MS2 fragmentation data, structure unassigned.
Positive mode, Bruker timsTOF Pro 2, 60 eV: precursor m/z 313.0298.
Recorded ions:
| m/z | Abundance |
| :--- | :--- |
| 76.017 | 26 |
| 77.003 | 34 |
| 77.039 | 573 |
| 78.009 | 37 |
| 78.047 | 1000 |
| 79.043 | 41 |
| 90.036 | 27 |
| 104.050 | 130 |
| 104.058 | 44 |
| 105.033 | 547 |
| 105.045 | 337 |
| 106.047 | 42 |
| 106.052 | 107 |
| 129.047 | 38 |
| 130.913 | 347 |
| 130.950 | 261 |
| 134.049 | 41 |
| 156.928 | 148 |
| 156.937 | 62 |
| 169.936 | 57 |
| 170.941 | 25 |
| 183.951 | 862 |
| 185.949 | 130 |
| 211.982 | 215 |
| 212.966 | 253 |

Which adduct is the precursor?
[M+H]+
Exact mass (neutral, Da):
312.0222
Seeing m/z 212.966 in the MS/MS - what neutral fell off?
C4H8N2O
Neutral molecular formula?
C11H13BrN4O2
Total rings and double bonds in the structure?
7
Any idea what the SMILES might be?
O=C1CN(C(=O)c2[nH]nc(C3CC3)c2Br)CCN1
Name:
4-(4-bromo-3-cyclopropyl-1H-pyrazole-5-carbonyl)piperazin-2-one
